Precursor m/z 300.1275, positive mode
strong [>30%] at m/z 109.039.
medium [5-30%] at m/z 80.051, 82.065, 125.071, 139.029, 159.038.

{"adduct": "[M+H]+", "formula": "C12H15F2N5O2", "fragments": "159.038 C6H5F2N2O+; 109.039 C5H5N2O+; 82.065 C5H8N+", "groups": "amide, urea, pyrazole", "smiles": "Cc1cc(C(=O)N2CC(N3CCNC3=O)C2)nn1C(F)F", "instrument": "Bruker timsTOF Pro 2", "collision_energy": "60 eV", "ccs": "237.9"}
